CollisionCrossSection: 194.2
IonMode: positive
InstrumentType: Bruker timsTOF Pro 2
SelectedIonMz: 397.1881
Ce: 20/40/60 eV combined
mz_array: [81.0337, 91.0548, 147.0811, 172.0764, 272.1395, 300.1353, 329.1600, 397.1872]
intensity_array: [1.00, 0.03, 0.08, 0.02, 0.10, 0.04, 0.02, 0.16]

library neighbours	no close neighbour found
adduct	[M+H]+
formula	C21H24N4O4
precursor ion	C21H25N4O4+
fragments	300.1353 C16H18N3O3+, 272.1395 C15H18N3O2+, 147.0811 C10H11O+, 81.0337 C5H5O+
diagnostic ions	91.0548 = benzyl/tropylium
groups	amide; benzene ring; furan
smiles	CCn1c(C2OCCC2c2ccccc2)nn(CC(=O)NCc2ccco2)c1=O
